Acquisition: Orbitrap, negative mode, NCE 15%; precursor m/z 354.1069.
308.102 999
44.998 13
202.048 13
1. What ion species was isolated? [M+HCOO]-
2. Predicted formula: C15H14F3N3O
3. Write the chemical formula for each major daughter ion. 308.102 C15H13F3N3O-
4. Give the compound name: 1-{1H,4H,5H,6H,7H-IMIDAZO[4,5-C]PYRIDIN-5-YL}-2-[3-(TRIFLUOROMETHYL)PHENYL]ETHAN-1-ONE
5. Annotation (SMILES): O=C(Cc1cccc(C(F)(F)F)c1)N1CCc2nc[nH]c2C1
